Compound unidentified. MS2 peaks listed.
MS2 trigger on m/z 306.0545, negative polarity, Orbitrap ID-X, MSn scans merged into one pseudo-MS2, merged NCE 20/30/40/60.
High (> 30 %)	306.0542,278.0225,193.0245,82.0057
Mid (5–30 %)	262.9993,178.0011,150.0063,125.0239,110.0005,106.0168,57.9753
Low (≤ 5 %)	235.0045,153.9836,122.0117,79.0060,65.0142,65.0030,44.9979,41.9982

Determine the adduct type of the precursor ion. [M-H]-
Molecular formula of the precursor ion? C13H12N3O4S-
What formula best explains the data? C13H13N3O4S
Which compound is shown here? N-(5-cyclobutyl-1,3,4-thiadiazol-2-yl)-5-methoxy-4-oxo-4H-pyran-2-carboxamide
Structure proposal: COc1coc(C(=O)Nc2nnc(C3CCC3)s2)cc1=O
